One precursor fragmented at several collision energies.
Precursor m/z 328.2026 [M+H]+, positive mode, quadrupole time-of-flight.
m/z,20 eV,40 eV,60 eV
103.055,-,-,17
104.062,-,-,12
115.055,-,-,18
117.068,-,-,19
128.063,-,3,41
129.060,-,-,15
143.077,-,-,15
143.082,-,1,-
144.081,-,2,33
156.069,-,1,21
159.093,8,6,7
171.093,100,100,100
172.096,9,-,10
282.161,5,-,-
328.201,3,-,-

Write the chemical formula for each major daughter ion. 171.093 C11H11N2+, 156.069 C10H8N2+, 144.081 C10H10N+, 129.060 C9H7N+, 104.062 C8H8+, 103.055 C8H7+. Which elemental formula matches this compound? C19H25N3O2. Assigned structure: CCOC1CC(CC(=O)NCc2ccc(-n3cccn3)cc2C)C1. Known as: 2-(3-ethoxycyclobutyl)-N-{[2-methyl-4-(1H-pyrazol-1-yl)phenyl]methyl}acetamide.
